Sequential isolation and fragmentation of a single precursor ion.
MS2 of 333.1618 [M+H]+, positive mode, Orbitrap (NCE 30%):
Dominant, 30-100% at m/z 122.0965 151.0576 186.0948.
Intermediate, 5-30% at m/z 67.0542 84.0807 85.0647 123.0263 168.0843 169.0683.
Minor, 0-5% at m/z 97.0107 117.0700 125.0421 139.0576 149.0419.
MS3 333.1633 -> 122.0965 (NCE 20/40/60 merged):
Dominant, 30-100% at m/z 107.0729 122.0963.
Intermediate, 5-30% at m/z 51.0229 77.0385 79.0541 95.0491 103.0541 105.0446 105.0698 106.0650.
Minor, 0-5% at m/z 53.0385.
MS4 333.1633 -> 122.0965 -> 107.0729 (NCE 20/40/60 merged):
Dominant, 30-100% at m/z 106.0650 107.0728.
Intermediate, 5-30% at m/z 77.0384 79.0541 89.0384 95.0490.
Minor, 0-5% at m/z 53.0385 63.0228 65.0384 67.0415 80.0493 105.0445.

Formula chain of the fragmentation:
C18H25N2O2S+ -(C10H13NO2S)-> C8H12N+ -(CH3)-> C7H9N+
- So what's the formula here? C18H24N2O2S
- Structure, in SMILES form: C(CO)C(CCNC(=O)Nc1ccc(C)c(C)c1)c1cccs1
